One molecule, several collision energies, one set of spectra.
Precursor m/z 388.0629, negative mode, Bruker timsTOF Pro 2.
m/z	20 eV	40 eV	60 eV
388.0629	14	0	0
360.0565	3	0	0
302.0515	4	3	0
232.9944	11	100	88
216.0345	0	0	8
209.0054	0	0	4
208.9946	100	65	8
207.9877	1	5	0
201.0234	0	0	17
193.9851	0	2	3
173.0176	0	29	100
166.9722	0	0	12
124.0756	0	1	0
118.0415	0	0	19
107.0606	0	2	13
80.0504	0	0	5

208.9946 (C9H6ClN2S-) is most intense at low collision energy but is overtaken by 173.0176 (C9H5N2S-) at high collision energy.
Ion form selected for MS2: [M-H]-
Note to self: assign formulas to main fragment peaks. 208.9946 C9H6ClN2S-, 173.0176 C9H5N2S-, 118.0415 C6H4N3-, 107.0606 C6H7N2-
Which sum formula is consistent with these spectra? C17H16ClN5O2S
SMILES: CC1(Cn2cc(C(=O)Nc3nc(-c4ccccc4Cl)cs3)nn2)COC1
Title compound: N-[4-(2-chlorophenyl)-1,3-thiazol-2-yl]-1-[(3-methyloxetan-3-yl)methyl]-1H-1,2,3-triazole-4-carboxamide
